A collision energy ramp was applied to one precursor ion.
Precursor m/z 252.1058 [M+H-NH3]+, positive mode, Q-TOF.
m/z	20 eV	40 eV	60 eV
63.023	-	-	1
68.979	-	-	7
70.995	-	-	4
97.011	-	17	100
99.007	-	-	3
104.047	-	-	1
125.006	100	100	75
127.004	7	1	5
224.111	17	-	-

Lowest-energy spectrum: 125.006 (C6H5OS+) on top. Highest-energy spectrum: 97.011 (C5H5S+) on top.
Fragments: 224.111 C12H18NOS+; 125.006 C6H5OS+; 97.011 C5H5S+
Formula: C13H20N2O2S
Smiles: CCC(NC(=O)c1cscc1C)(C(N)=O)C(C)C
Name: 2-ethyl-3-methyl-2-[(4-methylthiophen-3-yl)formamido]butanamide
